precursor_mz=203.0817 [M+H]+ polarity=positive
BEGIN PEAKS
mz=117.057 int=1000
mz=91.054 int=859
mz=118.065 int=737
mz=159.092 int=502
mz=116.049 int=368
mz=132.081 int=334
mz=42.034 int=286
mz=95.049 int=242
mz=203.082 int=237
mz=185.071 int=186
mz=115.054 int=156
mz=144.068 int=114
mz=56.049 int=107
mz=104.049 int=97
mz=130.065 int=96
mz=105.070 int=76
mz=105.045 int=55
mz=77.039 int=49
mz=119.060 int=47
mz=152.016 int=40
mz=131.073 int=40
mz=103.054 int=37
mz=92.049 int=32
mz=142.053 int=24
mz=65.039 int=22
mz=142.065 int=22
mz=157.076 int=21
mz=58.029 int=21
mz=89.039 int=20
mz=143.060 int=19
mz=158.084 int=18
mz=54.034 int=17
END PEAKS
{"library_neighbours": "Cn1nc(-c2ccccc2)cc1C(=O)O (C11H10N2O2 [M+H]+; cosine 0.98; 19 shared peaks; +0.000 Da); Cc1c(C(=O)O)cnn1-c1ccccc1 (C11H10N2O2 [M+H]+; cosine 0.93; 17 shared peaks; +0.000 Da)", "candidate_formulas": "C11H10N2O2 (+1.0 ppm), C6H13F3N2S (-3.6 ppm), C8H11FN2O3 (-4.7 ppm); 4 CHNOPSFCl formulas within 5 ppm", "formula": "C11H10N2O2", "fragments": "185.071 C11H9N2O+; 159.092 C10H11N2+; 144.068 C9H8N2+; 77.039 C6H5+", "diagnostic_ions": "77.039 = phenyl", "rdbe": "8", "smiles": "Cn1ncc(C(=O)O)c1-c1ccccc1", "instrument": "Orbitrap ID-X", "collision_energy": "NCE 45%"}
